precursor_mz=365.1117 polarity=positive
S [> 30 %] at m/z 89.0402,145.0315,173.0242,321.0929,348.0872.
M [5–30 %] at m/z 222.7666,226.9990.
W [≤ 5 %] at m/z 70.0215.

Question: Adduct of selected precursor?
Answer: [M+NH4]+
Question: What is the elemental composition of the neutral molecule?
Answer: C18H12F3NO3
Question: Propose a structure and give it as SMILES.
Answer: O=C(c1cc2ccccc2c(=O)o1)N(CC(F)(F)F)c1ccccc1
Question: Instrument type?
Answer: Bruker timsTOF Pro 2
Question: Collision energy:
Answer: 20/40/60 eV combined
Question: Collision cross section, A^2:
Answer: 257.1
